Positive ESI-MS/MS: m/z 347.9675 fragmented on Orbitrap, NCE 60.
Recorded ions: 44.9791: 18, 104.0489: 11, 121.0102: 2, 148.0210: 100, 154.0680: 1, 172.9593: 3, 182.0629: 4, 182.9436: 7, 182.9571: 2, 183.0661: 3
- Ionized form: [M+H]+
- Give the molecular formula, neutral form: C15H10BrNO2S
- Identify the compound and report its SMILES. O=C(OCc1nc2ccccc2s1)c1cccc(Br)c1
- Title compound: benzo[d]thiazol-2-ylmethyl 3-bromobenzoate
